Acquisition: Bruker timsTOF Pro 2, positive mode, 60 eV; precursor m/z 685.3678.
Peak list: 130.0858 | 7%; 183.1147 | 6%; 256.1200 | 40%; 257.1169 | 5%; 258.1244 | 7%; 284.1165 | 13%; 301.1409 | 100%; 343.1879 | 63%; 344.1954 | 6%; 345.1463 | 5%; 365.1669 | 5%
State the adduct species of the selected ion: [2M+H]+. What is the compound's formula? C17H22N6O2. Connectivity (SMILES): CC(C)n1cnnc1C1CCCN(C(=O)c2ccc(C(N)=O)nc2)C1.
